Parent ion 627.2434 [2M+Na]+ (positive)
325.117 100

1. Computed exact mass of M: 302.1267
2. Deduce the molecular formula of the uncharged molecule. C16H18N2O4
3. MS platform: Bruker timsTOF Pro 2
4. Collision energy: 40 eV
5. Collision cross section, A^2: 241.7
